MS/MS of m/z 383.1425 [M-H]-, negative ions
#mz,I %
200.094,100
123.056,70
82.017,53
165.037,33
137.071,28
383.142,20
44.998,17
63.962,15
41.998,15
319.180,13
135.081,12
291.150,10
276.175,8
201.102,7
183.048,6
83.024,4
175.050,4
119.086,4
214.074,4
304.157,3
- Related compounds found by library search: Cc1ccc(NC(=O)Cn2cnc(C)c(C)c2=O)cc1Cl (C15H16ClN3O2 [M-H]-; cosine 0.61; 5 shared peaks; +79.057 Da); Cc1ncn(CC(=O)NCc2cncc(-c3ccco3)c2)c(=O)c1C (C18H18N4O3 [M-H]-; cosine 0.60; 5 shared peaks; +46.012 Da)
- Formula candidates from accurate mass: C9H24F4N8S2 (-1.0 ppm), C21H24N2O3S (-2.6 ppm), C19H23F3N2OS (+3.8 ppm), C17H20N8OS (+4.4 ppm); 60 CHNOPSFCl formulas within 5 ppm
- Which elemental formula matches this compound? C21H24N2O3S
- Label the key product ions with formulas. 200.094 C12H12N2O-; 165.037 C9H9OS-; 63.962 O2S-
- Groups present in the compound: lactam; aniline nitrogen; sulfonamide; benzene ring
- Resolved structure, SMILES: Cc1cc(C)c(S(=O)(=O)Nc2cc3c4c(c2)C(C)C(=O)N4CCC3)c(C)c1
- Which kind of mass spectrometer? Orbitrap ID-X
- Energy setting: NCE 60
